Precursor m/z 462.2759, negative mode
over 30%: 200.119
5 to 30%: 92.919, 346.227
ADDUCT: [M-H]-
FORMULA: C28H37N3O3
FRAGMENTS: 346.227 C23H28N3-, 200.119 C12H14N3-
SMILES: CCOCCn1c(C2CCN(CCc3ccc(C(C)(C)C(=O)O)cc3)CC2)nc2ccccc21
NAME: Bilastine
INSTRUMENT: Orbitrap ID-X
COLLISION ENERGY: NCE 60%
